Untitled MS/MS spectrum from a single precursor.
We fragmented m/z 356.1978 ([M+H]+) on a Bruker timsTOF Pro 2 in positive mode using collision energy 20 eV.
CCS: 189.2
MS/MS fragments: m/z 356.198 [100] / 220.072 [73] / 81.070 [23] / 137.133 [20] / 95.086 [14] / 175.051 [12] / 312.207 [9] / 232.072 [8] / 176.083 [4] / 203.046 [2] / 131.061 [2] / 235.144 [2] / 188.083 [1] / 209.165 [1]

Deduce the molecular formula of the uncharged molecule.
C20H25N3O3
Tentative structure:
CC1CCN(C(=O)COc2nnc(-c3ccccc3)o2)C2CCCCC12
